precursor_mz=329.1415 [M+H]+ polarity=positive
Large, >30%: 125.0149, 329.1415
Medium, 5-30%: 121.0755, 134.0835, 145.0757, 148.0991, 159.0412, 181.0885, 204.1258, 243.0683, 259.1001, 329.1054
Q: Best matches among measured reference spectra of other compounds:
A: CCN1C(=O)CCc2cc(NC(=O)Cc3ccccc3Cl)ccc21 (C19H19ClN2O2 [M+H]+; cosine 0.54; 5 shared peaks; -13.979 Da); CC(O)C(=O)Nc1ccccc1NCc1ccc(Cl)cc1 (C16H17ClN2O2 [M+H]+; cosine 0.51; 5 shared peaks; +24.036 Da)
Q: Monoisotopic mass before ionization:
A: 328.1342
Q: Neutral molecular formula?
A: C19H21ClN2O
Q: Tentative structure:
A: CC1CCN(c2cc(N)cc(C(=O)c3ccc(Cl)cc3)c2)CC1
Q: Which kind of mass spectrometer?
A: Orbitrap ID-X
Q: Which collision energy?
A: merged NCE 20/45/60
